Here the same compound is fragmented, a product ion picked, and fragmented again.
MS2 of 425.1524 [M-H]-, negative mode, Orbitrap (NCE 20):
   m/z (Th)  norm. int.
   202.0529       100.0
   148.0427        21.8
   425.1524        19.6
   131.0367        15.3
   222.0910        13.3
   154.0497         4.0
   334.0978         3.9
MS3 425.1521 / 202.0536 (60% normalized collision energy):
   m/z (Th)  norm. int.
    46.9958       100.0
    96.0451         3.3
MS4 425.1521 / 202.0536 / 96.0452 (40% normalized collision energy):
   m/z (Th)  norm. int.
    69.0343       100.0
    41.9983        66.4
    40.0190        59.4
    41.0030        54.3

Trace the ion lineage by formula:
C23H25N2O4S-, minus C15H13NO gives C8H12NO3S-, minus C3H6O2S gives C5H6NO-
{"formula": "C23H26N2O4S", "class": "Organic acids and derivatives > Carboxylic acids and derivatives > Amino acids, peptides, and analogues", "smiles": "CSCCC(NC(=O)CCn1ccc2ccc(OCc3ccccc3)cc21)C(=O)O"}
